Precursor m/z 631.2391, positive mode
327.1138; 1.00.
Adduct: [2M+Na]+
Neutral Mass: 304.1245
Formula: C16H20N2O2S
Fragments: 327.1138 C16H20N2NaO2S+
Instrument: Bruker timsTOF Pro 2
Collision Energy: 60 eV
Ccs: 264.1
